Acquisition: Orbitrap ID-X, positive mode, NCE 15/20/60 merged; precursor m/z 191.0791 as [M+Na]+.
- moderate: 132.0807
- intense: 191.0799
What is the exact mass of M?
168.0899
So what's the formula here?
C8H12N2O2
